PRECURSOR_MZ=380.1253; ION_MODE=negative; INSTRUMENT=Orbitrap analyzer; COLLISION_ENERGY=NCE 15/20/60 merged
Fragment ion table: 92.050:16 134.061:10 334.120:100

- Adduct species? [M+HCOO]-
- What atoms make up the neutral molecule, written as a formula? C19H17N3O3
- Neutral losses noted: CH2O2 (formic acid from the adduct) to 334.120
- Notes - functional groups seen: amide; benzene ring; pyridine; furan
- SMILES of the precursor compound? CC(=O)Nc1ccc(C(=O)NCc2cncc(-c3ccco3)c2)cc1
